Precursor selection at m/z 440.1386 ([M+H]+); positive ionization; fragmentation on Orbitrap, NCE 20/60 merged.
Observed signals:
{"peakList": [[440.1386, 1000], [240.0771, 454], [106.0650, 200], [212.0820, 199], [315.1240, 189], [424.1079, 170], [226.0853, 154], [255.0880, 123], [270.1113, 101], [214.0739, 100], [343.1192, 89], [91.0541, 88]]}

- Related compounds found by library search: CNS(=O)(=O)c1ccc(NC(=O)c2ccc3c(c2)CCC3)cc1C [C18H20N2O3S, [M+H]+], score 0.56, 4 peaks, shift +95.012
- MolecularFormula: C21H21N5O4S
- Major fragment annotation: 424.1079 C20H18N5O4S+, 343.1192 C20H15N4O2+, 315.1240 C19H15N4O+, 255.0880 C13H11N4O2+, 240.0771 C13H10N3O2+, 212.0820 C12H10N3O+, 106.0650 C7H8N+, 91.0541 C7H7+
- Proposed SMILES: COc1ccc(-c2cnc3ccc(NCc4ccc(S(N)(=O)=O)cc4)nn23)cc1OC
- Name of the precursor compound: IRAK inhibitor 3
